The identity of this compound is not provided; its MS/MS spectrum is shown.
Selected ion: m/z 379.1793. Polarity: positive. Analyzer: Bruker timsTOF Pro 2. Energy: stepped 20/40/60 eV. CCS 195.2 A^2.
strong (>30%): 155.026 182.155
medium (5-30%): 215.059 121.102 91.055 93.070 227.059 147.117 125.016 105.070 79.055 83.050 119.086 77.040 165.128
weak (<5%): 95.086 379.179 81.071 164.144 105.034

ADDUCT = [M+H]+
FORMULA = C20H27ClN2O3
SMILES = COc1cc(CNC(=O)N2CC3(CCC3)C2C2CCOCC2)ccc1Cl
NAME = N-[(4-chloro-3-methoxyphenyl)methyl]-1-(oxan-4-yl)-2-azaspiro[3.3]heptane-2-carboxamide
